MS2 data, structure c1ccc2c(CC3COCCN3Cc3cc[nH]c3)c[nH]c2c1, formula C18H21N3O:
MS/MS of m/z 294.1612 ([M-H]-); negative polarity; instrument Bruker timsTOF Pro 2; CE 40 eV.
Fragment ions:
#Ion m/z	relative abundance %	Ion
66.036	6	C4H4N-
142.065	83	C10H8N-
170.060	3	C11H8NO-
215.121	100
CCS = 169.1
